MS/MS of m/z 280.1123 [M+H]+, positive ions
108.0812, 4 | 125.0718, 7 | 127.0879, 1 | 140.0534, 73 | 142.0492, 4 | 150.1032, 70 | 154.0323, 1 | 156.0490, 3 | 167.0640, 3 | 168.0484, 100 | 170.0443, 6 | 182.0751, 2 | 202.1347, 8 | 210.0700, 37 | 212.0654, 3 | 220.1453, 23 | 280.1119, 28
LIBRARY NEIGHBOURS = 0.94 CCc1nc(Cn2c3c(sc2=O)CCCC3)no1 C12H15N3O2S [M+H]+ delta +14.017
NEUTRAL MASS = 279.1041
FORMULA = C13H17N3O2S
SMILES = C1CCCc2c1sc(=O)n2Cc1noc(CCC)n1
NAME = 3-[(5-propyl-1,2,4-oxadiazol-3-yl)methyl]-2,3,4,5,6,7-hexahydro-1,3-benzothiazol-2-one
INSTRUMENT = Bruker timsTOF Pro 2
COLLISION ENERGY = 20 eV
CCS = 161.9
